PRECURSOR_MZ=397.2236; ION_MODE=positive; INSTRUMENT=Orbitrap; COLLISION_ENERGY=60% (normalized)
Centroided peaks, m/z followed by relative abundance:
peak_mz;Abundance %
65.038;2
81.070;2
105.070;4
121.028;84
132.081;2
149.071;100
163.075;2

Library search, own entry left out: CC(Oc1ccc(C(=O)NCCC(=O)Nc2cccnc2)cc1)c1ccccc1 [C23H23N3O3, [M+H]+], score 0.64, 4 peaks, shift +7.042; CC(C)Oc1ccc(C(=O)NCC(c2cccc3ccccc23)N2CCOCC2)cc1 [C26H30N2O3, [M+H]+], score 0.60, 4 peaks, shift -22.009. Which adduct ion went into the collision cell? [M+H]+. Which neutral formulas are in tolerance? C14H30ClFN8O2 (-0.3 ppm), C22H28N4O3 (+0.5 ppm), C17H28F4N4O2 (+3.7 ppm), C17H37ClN4S2 (+3.8 ppm); 32 CHNOPSFCl formulas within 5 ppm. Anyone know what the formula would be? C22H28N4O3. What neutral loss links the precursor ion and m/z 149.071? C14H20N2O2. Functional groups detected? amide, benzene ring, piperazine, pyrazole. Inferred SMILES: CC(C)Oc1ccc(C(=O)N2CCN(C(=O)c3cnn4c3CCCC4)CC2)cc1.
